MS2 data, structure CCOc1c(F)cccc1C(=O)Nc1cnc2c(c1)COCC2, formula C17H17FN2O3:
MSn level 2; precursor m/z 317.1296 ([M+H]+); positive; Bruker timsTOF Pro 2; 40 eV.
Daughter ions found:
120.069:0.06 (C7H8N2+)
121.077:0.08 (C7H9N2+)
139.020:0.22 (C7H4FO2+)
139.056:0.08 (C8H8FO+)
147.056:0.14
150.079:0.45
151.087:0.43 (C8H11N2O+)
177.067:1.00
257.073:0.04 (C14H10FN2O2+)
258.080:0.10 (C14H11FN2O2+)
287.083:0.15 (C15H12FN2O3+)
287.120:0.04 (C16H16FN2O2+)
288.091:0.68 (C15H13FN2O3+)
317.130:0.10 (C17H18FN2O3+)
CCS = 174.3
